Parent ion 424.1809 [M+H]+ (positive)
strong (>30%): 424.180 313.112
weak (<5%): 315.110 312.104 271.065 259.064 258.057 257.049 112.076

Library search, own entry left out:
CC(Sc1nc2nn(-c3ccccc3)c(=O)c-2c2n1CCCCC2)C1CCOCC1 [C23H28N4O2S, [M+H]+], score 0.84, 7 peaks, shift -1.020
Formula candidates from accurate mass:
C22H25N5O2S (+1.7 ppm), C16H28Cl2FN7O (+4.7 ppm), C16H23FN9O2P (+9.4 ppm); 145 CHNOPSFCl formulas within 10 ppm
Elemental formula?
C22H25N5O2S
Which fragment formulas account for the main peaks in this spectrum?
313.112 C16H17N4OS+; 271.065 C13H11N4OS+; 257.049 C12H9N4OS+; 112.076 C6H10NO+
Proposed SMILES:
O=C1CCC(CSc2nc3nn(-c4ccccc4)c(=O)c-3c3n2CCCCC3)CN1
Instrument:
Bruker timsTOF Pro 2
Collision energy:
stepped 20/40/60 eV
CCS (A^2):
199.7
